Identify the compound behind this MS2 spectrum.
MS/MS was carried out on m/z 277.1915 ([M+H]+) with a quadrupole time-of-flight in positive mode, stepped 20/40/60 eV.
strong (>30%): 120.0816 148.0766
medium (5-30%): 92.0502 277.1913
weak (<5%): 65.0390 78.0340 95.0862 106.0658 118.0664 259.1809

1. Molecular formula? C16H24N2O2
2. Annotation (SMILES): O=C(CCCc1ccccn1)NCC1CCCCC1O
3. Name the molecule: N-{[(1S,2R)-2-hydroxycyclohexyl]methyl}-4-(pyridin-2-yl)butanamide
